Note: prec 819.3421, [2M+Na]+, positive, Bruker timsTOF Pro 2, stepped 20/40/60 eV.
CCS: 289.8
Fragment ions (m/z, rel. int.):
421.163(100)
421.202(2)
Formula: C21H23FN4O3
